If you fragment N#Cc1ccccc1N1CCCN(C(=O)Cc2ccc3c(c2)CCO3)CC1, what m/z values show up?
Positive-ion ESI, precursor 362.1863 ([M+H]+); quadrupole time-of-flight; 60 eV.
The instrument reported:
strong (>30%): 133.065 [C9H9O+]
medium (5-30%): 77.039 [C6H5+] 79.054 [C6H7+] 103.055 [C8H7+] 105.070 [C8H9+] 131.061 [C8H7N2+] 145.077 [C9H9N2+]
weak (<5%): 159.092 [C10H11N2+]
